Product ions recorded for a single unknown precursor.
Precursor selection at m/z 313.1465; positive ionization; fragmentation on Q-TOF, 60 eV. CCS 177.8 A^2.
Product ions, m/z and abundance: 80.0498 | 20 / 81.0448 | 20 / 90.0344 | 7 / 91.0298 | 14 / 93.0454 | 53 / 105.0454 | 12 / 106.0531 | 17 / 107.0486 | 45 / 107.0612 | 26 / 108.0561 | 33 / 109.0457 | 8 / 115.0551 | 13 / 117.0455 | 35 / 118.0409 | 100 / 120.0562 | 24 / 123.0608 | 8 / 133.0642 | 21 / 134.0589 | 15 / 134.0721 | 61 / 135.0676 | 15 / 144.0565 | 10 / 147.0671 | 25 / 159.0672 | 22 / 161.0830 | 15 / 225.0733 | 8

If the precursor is [M+H]+, then M = 313.1465 - 1.0073 = 312.1392 Da.
Taking C17H17FN4O from the 36 candidates at 10 ppm (+1.9 ppm error, RDBE 11).
Main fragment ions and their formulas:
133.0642 C9H9O+, loss of C8H9FN4
123.0608 C8H8F+, loss of C9H10N4O
109.0457 C7H6F+, loss of C10H12N4O; fluorobenzyl
Pieces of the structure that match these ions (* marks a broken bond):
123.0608 *C(*)c1ccc(F)c(C)c1
109.0457 *c1ccc(F)c(C)c1
Record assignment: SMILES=Cc1cc(C2CN(c3ncnc4[nH]ccc34)CCO2)ccc1F; formula=C17H17FN4O
